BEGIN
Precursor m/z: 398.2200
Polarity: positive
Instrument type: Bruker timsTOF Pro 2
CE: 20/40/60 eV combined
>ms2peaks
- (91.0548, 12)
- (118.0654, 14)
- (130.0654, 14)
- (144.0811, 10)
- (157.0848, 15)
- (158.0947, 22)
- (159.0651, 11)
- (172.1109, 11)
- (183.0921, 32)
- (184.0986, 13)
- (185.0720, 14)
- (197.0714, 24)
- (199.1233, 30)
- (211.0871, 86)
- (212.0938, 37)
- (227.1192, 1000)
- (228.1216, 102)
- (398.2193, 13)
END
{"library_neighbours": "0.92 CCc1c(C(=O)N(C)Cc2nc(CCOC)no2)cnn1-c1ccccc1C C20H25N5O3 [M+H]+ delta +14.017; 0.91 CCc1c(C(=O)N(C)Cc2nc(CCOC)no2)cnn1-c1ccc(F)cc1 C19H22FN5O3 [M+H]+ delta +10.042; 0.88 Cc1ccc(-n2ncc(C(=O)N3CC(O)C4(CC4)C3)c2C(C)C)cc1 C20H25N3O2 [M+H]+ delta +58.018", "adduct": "[M+H]+", "neutral_mass": "397.2114", "candidate_formulas": "C13H29ClFN9O2 (+2.6 ppm), C19H24FN9 (-2.9 ppm), C21H27N5O3 (+3.4 ppm); 56 CHNOPSFCl formulas within 10 ppm", "formula": "C21H27N5O3", "fragments": "227.1192 C14H15N2O+; 211.0871 C13H11N2O+; 183.0921 C12H11N2+", "smiles": "COCCc1noc(CN(C)C(=O)c2cnn(-c3ccc(C)cc3)c2C(C)C)n1"}
